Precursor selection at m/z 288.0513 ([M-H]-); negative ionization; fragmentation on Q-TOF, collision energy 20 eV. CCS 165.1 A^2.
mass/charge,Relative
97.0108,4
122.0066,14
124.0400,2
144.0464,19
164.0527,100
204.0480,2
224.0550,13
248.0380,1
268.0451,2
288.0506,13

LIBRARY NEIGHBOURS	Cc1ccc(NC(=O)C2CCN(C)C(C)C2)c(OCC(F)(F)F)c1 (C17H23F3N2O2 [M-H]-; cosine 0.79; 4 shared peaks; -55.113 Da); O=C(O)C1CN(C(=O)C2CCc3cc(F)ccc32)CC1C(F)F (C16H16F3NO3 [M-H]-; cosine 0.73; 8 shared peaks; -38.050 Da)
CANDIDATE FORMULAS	C12H13F2NO3S (+0.5 ppm), C12H11ClF3N3 (-2.7 ppm), C9H14F3NO4S (-3.4 ppm), C8H20NO4PS2 (+5.0 ppm), C10H10F3N5S (-8.0 ppm); 44 CHNOPSFCl formulas within 10 ppm
FORMULA	C12H13F2NO3S
PRECURSOR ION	C12H12F2NO3S-
FRAGMENTS	224.0550 C11H11FNOS-, 164.0527 C6H8F2NO2-, 144.0464 C6H7FNO2-, 122.0066 C6H4NS-
SMILES	O=C(O)C1CN(C(=O)Cc2cccs2)CC1C(F)F
